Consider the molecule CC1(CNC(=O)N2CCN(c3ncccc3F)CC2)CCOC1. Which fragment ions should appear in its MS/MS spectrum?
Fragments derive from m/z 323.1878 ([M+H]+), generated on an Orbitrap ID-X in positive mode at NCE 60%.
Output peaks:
70.028:6(C3H4NO+) 112.055:6 114.035:4 119.060:4(C7H7N2+) 137.051:3(C7H6FN2+) 139.066:100(C7H8FN2+) 165.082:7(C9H10FN2+) 166.077:14(C8H9FN3+)
